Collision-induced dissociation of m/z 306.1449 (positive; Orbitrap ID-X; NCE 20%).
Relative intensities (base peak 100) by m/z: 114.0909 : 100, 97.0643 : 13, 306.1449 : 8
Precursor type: [M+H]+. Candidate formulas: C15H19N3O4 (+0.2 ppm), C13H21F2N3OS (+0.9 ppm), C9H20N7O3P (+3.6 ppm); 15 CHNOPSFCl formulas within 5 ppm. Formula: C15H19N3O4. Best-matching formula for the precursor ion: C15H20N3O4+. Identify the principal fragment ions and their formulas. 114.0909 C6H12NO+; 97.0643 C6H9O+. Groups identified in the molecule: amide; lactam; primary amine; benzene ring. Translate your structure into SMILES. NC(C(=O)Nc1ccc2c(c1)OCC(=O)N2)C1CCOCC1.
